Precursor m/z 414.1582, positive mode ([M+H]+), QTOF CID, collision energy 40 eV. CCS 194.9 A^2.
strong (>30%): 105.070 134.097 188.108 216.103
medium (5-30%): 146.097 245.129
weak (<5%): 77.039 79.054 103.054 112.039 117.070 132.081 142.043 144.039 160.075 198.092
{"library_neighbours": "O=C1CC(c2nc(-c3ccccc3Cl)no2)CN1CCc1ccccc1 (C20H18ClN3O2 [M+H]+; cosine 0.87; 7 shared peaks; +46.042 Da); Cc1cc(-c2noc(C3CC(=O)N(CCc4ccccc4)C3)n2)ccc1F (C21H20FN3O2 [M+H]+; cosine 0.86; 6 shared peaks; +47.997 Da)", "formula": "C22H24ClN3O3", "rdbe": "12", "name": "N-(3-chloro-2-methylphenyl)-2-{[5-oxo-1-(2-phenylethyl)pyrrolidin-3-yl]formamido}acetamide", "smiles": "Cc1c(Cl)cccc1NC(=O)CNC(=O)C1CC(=O)N(CCc2ccccc2)C1"}
